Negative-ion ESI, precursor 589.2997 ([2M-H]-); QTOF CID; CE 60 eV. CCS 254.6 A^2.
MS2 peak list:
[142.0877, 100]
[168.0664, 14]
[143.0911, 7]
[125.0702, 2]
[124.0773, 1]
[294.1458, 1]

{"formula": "C14H21N3O4", "smiles": "CC(C)c1cc(NC(=O)NC2CCC(C(=O)O)CC2)no1"}
